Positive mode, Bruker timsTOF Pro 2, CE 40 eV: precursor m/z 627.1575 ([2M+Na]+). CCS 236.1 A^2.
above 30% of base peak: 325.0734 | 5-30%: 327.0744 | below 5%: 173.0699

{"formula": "C14H14N4O2S", "smiles": "CC(=O)Nc1cccc(NC(=O)CSc2ncccn2)c1"}
